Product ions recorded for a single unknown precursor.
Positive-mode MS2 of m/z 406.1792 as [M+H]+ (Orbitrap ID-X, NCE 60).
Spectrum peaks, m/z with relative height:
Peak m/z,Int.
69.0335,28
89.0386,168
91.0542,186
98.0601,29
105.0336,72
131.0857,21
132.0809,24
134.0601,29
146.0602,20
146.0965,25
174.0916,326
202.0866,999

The [M+H]+ assignment implies a neutral mass of 406.1792 - 1.0073 = 405.1719 Da.
62 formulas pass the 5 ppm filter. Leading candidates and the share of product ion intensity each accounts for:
C20H27N3O4S -0.7 ppm, 100%
C18H21F2N7O2 -1.4 ppm, 100%
C20H24F5NO2 -2.0 ppm, 100%
C28H23NO2 -2.4 ppm, 100%
C22H28ClNO4 +3.1 ppm, 100%
C28H23NO2 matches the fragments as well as C20H27N3O4S; still, the formula is C20H27N3O4S (-0.7 ppm, RDBE 9).
The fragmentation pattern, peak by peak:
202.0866 C12H12NO2+, loss of C8H16N2O2S
174.0916 C11H12NO+, loss of C9H16N2O3S
105.0336 C7H5O+, loss of C13H23N3O3S; benzoyl
91.0542 C7H7+, loss of C13H21N3O4S; benzyl/tropylium
89.0386 C7H5+, loss of C13H23N3O4S
Pieces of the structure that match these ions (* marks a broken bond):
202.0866 *C(=O)c1ccc(CN2CCCC2=O)cc1
174.0916 *c1ccc(CN2CCCC2=O)cc1
105.0336 *C(=O)c1ccc(*)cc1
91.0542 *Cc1ccc(*)cc1
Best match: O=C1CCCN1Cc1ccc(C(=O)N2CCCC(N3CCCS3(=O)=O)C2)cc1 [C20H27N3O4S]
